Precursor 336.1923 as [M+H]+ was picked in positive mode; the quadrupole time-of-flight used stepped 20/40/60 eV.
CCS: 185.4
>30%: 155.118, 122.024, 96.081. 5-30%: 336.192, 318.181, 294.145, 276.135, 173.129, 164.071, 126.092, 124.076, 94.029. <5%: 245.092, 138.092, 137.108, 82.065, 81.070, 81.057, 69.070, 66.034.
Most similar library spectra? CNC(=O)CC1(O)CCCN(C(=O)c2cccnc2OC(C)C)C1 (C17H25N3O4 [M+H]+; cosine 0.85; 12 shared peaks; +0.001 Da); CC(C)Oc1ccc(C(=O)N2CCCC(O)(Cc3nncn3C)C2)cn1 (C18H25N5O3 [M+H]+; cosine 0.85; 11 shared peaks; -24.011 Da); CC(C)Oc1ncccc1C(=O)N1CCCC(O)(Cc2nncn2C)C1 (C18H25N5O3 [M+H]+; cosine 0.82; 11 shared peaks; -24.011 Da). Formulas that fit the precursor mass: C17H25N3O4 (+1.5 ppm), C20H24F3N (-3.2 ppm), C15H30NO5P (-3.4 ppm), C18H26FN3S (+5.6 ppm), C10H22FN9O3 (+6.1 ppm); 27 CHNOPSFCl formulas within 10 ppm. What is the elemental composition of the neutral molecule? C17H25N3O4. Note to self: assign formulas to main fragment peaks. 155.118 C8H15N2O+; 122.024 C6H4NO2+; 96.081 C6H10N+. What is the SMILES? CNC(=O)CC1(O)CCCN(C(=O)c2ccc(OC(C)C)nc2)C1.
